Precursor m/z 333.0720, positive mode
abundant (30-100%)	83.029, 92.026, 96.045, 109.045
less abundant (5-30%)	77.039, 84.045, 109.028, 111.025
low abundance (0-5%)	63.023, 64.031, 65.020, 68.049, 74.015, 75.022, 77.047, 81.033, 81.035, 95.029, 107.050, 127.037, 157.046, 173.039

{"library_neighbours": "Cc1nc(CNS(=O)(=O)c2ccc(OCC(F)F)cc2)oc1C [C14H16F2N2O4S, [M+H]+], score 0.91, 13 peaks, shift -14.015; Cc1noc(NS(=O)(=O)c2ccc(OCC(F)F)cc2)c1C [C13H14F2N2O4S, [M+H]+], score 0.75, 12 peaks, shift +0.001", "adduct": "[M+H]+", "neutral_mass": "332.0642", "formula": "C13H14F2N2O4S", "smiles": "Cc1cnc(CNS(=O)(=O)c2ccc(OCC(F)F)cc2)o1", "instrument": "Bruker timsTOF Pro 2", "collision_energy": "60 eV", "ccs": "175.4"}
